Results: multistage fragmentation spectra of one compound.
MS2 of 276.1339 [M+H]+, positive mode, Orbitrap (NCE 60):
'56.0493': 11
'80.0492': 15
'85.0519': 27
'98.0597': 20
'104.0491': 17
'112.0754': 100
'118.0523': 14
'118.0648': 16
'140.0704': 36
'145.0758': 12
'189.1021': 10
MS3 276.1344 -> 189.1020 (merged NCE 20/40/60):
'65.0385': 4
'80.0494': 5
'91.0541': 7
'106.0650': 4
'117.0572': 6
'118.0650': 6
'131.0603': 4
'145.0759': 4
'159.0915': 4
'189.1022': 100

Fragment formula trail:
C14H18N3O3+ -(C3H5NO2)-> C11H13N2O+
1. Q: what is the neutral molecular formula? C14H17N3O3
2. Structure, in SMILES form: c1nc(C(=O)NC)ccc1C(=O)N1CCOCC12CC2
